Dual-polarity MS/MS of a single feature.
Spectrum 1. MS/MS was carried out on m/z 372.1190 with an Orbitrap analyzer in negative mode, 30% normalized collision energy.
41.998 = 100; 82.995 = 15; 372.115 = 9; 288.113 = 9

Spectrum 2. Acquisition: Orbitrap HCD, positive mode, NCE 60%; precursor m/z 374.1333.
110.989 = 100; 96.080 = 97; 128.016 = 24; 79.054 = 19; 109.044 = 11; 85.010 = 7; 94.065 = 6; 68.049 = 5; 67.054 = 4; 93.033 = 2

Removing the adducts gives 373.1263 from 372.1190 as [M-H]-, 373.1260 from 374.1333 as [M+H]+.
FORMULA: C19H20FN3O2S
FRAGMENTS: from the [M-H]- precursor, 41.998 CNO-
NAME: N-[(3-FLUOROPHENYL)METHYL]-6-(THIOPHENE-2-AMIDO)-2-AZABICYCLO[2.2.1]HEPTANE-2-CARBOXAMIDE
SMILES: O=C(NC1CC2CC1N(C(=O)NCc1cccc(F)c1)C2)c1cccs1
